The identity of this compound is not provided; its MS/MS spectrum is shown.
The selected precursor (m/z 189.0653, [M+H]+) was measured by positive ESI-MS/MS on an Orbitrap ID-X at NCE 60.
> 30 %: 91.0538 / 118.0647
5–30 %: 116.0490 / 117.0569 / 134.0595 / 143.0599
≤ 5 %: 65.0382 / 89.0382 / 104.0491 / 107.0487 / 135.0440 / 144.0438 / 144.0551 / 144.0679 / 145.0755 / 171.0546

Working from [M+H]+: M = 189.0653 - 1.0073 = 188.0580 Da.
Considering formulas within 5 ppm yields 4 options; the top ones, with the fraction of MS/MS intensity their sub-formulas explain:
C7H12ClF3 +0.3 ppm, 0%
C5H9ClN6 +1.6 ppm, 2%
C10H8N2O2 -2.9 ppm, 98%
C5H8F4N2O +4.0 ppm, 1%
C10H8N2O2 explains m/z 143.0599 as C9H7N2+, a fragment for which C5H9ClN6 has no subformula.
Formula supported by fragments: C10H8N2O2, -2.9 ppm, RDBE 8.
With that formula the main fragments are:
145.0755 C9H9N2+, loss of carbon dioxide (CO2)
144.0679 C9H8N2+, loss of CHO2
143.0599 C9H7N2+, loss of formic acid (or H2O + CO) (CH2O2)
107.0487 C7H7O+, loss of C3H2N2O
89.0382 C7H5+, loss of C3H4N2O2
Output: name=4-(1H-Imidazol-4-yl)benzoic Acid; formula=C10H8N2O2; smiles=O=C(O)c1ccc(-c2cnc[nH]2)cc1
Isomers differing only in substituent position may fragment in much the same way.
